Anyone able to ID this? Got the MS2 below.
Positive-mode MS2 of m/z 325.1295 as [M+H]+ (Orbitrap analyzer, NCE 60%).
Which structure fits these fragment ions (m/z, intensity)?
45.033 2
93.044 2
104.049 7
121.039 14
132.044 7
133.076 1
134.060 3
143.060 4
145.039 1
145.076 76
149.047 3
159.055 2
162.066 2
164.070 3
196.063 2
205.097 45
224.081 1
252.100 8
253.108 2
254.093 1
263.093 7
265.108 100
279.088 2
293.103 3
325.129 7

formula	C17H16N4O3
groups	amide; methoxy; benzene ring; pyridine; pyrimidine
smiles	COCC(=O)Nc1ccc(-n2c(C)nc3ncccc3c2=O)cc1
